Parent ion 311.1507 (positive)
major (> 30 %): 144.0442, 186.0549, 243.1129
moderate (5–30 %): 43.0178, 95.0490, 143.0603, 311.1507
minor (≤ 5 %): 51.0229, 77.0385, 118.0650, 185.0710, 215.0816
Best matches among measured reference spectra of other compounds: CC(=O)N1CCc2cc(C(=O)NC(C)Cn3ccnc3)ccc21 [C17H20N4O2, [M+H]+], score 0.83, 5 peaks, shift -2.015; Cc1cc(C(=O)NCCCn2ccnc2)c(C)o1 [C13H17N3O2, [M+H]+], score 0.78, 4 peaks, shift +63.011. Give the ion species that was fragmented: [M+H]+. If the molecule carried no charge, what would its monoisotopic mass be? 310.1430. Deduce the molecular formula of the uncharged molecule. C17H18N4O2. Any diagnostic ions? 77.0385 = phenyl. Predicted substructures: amide, benzene ring, imidazole. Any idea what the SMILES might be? Cc1onc(-c2ccccc2)c1C(=O)NCCCn1ccnc1. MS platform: Orbitrap ID-X, MSn scans merged into one pseudo-MS2. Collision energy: NCE 20/30/40/60 merged.
